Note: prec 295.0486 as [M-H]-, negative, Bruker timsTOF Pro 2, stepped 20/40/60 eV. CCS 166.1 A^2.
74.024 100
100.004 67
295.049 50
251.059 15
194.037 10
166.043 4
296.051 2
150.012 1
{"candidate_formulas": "C13H13ClN2O4 (-1.7 ppm), C11H17FO4S2 (+2.2 ppm), C19H8N2O2 (-9.1 ppm); 57 CHNOPSFCl formulas within 10 ppm", "formula": "C13H13ClN2O4", "diagnostic_ions": "74.024 = glycinate", "rdbe": "8", "smiles": "O=C(O)CNC(=O)C1CCN(c2cccc(Cl)c2)C1=O"}
